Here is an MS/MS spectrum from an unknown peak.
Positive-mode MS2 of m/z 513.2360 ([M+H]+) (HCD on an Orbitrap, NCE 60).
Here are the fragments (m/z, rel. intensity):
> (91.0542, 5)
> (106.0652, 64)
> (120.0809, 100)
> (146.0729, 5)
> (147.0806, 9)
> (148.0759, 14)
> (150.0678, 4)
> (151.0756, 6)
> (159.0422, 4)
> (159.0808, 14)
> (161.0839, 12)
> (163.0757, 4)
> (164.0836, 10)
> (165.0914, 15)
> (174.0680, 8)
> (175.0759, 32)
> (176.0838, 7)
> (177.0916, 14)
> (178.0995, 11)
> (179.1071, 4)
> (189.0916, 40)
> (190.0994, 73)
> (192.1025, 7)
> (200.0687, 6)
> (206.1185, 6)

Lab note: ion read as [M+H]+, so M = 513.2360 - 1.0073 = 512.2287 Da.
Formula: C29H31F3N2O3, +0.1 ppm, RDBE 14 (one of 155 candidates at 5 ppm).
Fragment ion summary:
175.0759 C11H11O2+, loss of C18H21F3N2O
165.0914 C10H13O2+, loss of C19H19F3N2O
161.0839 C10H11NO+, loss of C19H21F3NO2
159.0808 C11H11O+, loss of C18H21F3N2O2
148.0759 C9H10NO+, loss of C20H22F3NO2
120.0809 C8H10N+, loss of C21H22F3NO3
106.0652 C7H8N+, loss of C22H24F3NO3
Substructures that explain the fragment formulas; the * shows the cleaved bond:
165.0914 *CCc1cc(OC)c(OC)cc1*
148.0759 *C(C(=O)NC)c1ccccc1
So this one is Almorexant, C29H31F3N2O3, with SMILES CNC(=O)C(c1ccccc1)N1CCc2cc(OC)c(OC)cc2C1CCc1ccc(C(F)(F)F)cc1.
